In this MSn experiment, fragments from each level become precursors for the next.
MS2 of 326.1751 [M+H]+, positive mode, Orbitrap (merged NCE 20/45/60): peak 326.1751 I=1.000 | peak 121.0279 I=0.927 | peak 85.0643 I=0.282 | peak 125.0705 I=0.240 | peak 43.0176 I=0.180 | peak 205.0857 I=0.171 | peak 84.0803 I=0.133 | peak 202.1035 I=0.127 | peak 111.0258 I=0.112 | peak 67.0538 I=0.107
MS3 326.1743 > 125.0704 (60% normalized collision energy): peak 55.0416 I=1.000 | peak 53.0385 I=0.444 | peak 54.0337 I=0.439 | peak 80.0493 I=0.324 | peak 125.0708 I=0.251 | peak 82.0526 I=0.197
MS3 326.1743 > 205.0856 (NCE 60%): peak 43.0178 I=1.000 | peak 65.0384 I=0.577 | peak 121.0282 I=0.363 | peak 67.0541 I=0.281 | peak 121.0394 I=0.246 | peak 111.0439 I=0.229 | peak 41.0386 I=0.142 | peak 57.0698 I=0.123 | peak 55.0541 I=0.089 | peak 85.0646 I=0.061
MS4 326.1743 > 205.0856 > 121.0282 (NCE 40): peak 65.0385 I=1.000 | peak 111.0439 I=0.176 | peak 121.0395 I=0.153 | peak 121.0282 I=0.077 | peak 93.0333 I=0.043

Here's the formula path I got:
C20H24NO3+ -(C8H11N)-> C12H13O3+ -(C5H8O)-> C7H5O2+
MolecularFormula: C20H23NO3. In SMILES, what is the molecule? Cc1cccc(C)c1NC(=O)c1ccc(OCC2CCCO2)cc1.
